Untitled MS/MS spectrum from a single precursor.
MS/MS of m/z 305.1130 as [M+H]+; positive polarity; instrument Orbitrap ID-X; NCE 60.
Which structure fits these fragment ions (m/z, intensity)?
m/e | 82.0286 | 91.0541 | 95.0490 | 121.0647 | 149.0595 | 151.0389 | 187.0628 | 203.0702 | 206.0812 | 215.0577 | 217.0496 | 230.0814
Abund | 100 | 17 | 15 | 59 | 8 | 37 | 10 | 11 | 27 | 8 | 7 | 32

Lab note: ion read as [M+H]+, so M = 305.1130 - 1.0073 = 304.1057 Da.
21 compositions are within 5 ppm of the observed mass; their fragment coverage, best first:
C15H16N2O5 -0.7 ppm, 100%
C10H17ClN6O3 +2.2 ppm, 100%
C9H17N6O4P +2.7 ppm, 100%
Rather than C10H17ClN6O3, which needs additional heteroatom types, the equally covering C15H16N2O5 is selected (-0.7 ppm, RDBE 9).
Main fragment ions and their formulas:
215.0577 C12H9NO3+, loss of C3H8NO2
151.0389 C8H7O3+, loss of C7H10N2O2
121.0647 C8H9O+, loss of C7H8N2O4
95.0490 C6H7O+, loss of C9H10N2O4
91.0541 C7H7+, loss of C8H10N2O5
Everything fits 6-(2-acetyl-5-methoxyphenoxy)-1,3-dimethyl-2,4(1H,3H)-pyrimidinedione, C15H16N2O5, SMILES COc1ccc(C(C)=O)c(Oc2cc(=O)n(C)c(=O)n2C)c1.
